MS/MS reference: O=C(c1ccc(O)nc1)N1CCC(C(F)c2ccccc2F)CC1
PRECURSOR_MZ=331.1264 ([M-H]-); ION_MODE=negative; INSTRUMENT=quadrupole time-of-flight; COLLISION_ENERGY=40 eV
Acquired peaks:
331.1264 | 100 C18H17F2N2O2-
311.1206 | 87 C18H16FN2O2-
137.0351 | 16 C6H5N2O2-
203.0820 | 15 C11H11N2O2-
149.0356 | 13 C7H5N2O2-
93.0223 | 12 C5H3NO-
121.0171 | 9 C6H3NO2-
94.0299 | 8 C5H4NO-
135.0197 | 3 C6H3N2O2-
291.1144 | 2 C18H15N2O2-
Collision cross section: 186.6
